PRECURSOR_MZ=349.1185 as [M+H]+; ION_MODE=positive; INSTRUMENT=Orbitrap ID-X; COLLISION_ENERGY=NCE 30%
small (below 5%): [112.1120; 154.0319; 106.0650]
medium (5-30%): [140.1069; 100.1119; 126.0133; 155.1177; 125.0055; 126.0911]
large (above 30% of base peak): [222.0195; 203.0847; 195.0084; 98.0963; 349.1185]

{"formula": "C15H19F3N2O2S", "fragments": "222.0195 C8H7F3NOS+, 203.0847 C8H15N2O2S+, 140.1069 C8H14NO+, 126.0911 C7H12NO+, 125.0055 C6H5OS+, 112.1120 C7H14N+, 100.1119 C6H14N+, 98.0963 C6H12N+", "smiles": "O=C(CN=S(=O)(c1ccccc1)C(F)(F)F)N1CCCCCC1"}
